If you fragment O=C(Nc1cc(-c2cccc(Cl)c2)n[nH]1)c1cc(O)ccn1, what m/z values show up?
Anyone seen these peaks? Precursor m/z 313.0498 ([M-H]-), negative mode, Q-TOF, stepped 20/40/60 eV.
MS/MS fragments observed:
strong (>30%): 218.013 270.044 313.050
medium (5-30%): 94.029 182.036 202.018 234.067
weak (<5%): 166.041
Ion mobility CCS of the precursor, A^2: 283.9
